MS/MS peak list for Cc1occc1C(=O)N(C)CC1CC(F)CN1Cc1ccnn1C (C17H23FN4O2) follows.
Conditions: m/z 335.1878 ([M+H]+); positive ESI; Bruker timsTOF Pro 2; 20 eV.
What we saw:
335.1888 (1.000)[C17H24FN4O2+] 304.1462 (0.087)[C16H19FN3O2+] 253.1357 (0.058)[C13H18FN2O2+] 239.1202 (0.036)[C12H16FN2O2+] 203.0825 (0.108)[C11H11N2O2+] 196.1256 (0.118)[C10H15FN3+] 109.0292 (0.029)[C6H5O2+] 95.0608 (0.560)[C5H7N2+]
Collision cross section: 173.8
